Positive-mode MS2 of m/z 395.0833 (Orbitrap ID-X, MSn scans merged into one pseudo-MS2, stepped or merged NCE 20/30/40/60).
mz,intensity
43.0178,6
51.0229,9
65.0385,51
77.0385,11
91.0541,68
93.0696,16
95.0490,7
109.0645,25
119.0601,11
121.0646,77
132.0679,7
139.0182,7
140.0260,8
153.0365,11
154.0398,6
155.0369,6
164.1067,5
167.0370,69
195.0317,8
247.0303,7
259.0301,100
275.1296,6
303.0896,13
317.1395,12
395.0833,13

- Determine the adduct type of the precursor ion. [M+H]+
- Give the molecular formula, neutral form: C18H19ClN2O4S
- Main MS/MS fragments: 259.0301 C10H12ClN2O2S+, 167.0370 C8H8ClN2+, 121.0646 C8H9O+
- Top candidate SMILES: Cc1cccc(OCC(=O)Nc2ccc(Cl)c(N3CCCS3(=O)=O)c2)c1
